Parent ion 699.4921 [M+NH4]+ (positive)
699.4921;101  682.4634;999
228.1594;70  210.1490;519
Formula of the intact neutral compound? C36H63N3O9. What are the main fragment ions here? 682.4634 C36H64N3O9+. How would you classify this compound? Peptidomimetics / Depsipeptides. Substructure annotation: lactone, lactam. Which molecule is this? Enniatin A. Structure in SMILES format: CCC(C)C1C(=O)OC(C(C)C)C(=O)N(C)C(C(C)CC)C(=O)OC(C(C)C)C(=O)N(C)C(C(C)CC)C(=O)OC(C(C)C)C(=O)N1C. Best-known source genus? Fusarium. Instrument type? Orbitrap ID-X. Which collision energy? NCE 15%.
